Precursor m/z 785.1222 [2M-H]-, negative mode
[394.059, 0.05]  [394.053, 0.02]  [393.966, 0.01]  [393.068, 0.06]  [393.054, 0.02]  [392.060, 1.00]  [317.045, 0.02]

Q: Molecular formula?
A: C15H20ClNO7S
Q: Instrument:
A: Bruker timsTOF Pro 2
Q: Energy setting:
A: 20 eV
Q: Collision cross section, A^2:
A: 250.4
